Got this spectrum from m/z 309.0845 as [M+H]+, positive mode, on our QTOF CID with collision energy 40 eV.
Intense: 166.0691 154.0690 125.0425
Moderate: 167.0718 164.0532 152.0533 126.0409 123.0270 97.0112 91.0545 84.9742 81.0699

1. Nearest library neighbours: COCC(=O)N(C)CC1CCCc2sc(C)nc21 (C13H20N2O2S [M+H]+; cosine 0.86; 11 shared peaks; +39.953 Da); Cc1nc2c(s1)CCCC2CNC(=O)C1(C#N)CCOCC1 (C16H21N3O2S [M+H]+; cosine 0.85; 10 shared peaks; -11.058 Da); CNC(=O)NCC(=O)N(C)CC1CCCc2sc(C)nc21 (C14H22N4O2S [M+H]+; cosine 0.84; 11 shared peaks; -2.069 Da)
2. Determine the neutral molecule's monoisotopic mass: 308.0766
3. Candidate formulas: C11H17ClN2O6 (-0.9 ppm), C13H16N4OS2 (+2.2 ppm), C13H13FN4O2S (+9.4 ppm); 68 CHNOPSFCl formulas within 10 ppm
4. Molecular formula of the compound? C13H16N4OS2
5. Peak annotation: 166.0691 C9H12NS+; 164.0532 C9H10NS+; 154.0690 C8H12NS+; 152.0533 C8H10NS+; 125.0425 C7H9S+; 123.0270 C7H7S+; 97.0112 C5H5S+; 81.0699 C6H9+
6. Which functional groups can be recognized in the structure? amide; thiazole
7. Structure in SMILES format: Cc1nc2c(s1)CCCC2CN(C)C(=O)c1csnn1
